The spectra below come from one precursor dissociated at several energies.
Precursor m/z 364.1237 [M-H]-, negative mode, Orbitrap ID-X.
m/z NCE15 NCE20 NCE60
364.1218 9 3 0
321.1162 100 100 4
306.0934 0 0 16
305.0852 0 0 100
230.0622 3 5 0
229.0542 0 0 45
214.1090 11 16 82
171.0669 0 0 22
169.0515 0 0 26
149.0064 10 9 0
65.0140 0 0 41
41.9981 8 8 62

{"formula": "C19H19N5OS", "smiles": "CCc1c(C#N)c(SC(C(N)=O)c2ccccc2)nc(N(C)C)c1C#N"}
